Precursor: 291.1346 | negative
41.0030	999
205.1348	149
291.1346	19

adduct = [M-H]-
formula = C15H20N2O4
fragments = 205.1348 C12H17N2O-; 41.0030 C2HO-
groups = carboxylic acid; amide; piperidine
smiles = CCC1(C(=O)N2CCC(c3cc(C(=O)O)on3)CC2)CC1
instrument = Orbitrap ID-X
collision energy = 20% (normalized)
